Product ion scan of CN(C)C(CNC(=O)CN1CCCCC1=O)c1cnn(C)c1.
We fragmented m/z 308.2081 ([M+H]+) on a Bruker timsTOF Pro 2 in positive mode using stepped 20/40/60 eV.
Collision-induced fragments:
mz,intensity,formula
84.0815,43,C5H10N+
112.0761,65,C6H10NO+
140.0713,100,C7H10NO2+
263.1511,12,C13H19N4O2+
308.2089,2,C15H26N5O2+
CCS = 171.2
